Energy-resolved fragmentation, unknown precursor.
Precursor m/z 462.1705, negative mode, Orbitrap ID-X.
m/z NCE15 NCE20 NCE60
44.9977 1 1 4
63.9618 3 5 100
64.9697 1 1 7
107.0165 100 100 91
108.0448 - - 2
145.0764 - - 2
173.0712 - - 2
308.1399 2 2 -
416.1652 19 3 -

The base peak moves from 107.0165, C3H7O2S-, at the lowest energy to 63.9618, O2S-, at the highest.
1. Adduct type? [M+HCOO]-
2. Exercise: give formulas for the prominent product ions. 416.1652 C21H26N3O4S-; 107.0165 C3H7O2S-; 63.9618 O2S-
3. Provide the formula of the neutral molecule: C21H27N3O4S
4. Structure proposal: CCCS(=O)(=O)N1CCCc2cc(NC(=O)Nc3ccccc3OCC)ccc21
